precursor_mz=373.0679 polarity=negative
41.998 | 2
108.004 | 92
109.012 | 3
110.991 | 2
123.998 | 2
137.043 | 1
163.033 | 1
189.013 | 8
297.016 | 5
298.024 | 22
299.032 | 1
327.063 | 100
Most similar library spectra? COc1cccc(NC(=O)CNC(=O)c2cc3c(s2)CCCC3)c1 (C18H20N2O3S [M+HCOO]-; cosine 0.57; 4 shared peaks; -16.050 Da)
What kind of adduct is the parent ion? [M+HCOO]-
Formula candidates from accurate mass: C9H18ClN4O5P (-1.9 ppm), C17H16N2OS2 (-2.2 ppm), C10H18Cl2N4O4 (-2.5 ppm), C13H19ClF2O3S (-4.4 ppm), C10H13F4N4O2P (-4.7 ppm); 48 CHNOPSFCl formulas within 5 ppm
Which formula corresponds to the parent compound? C17H16N2OS2
Peak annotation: 327.063 C17H15N2OS2-; 298.024 C15H10N2OS2-; 108.004 C6H4S-
Which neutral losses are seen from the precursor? CH2O2 (formic acid from the adduct) to 327.063
2D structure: CCSc1cccc(C(=O)Nc2ccc3nc(C)sc3c2)c1
Instrument: Orbitrap ID-X, MSn scans merged into one pseudo-MS2
Collision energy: NCE 15/20/40/60 merged
